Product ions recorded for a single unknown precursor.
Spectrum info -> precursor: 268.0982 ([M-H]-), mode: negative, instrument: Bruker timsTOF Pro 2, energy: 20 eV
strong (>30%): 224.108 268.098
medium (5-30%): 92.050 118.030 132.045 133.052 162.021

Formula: C16H15NO3. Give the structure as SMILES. Cc1ccc(CC(=O)Nc2ccc(C(=O)O)cc2)cc1.
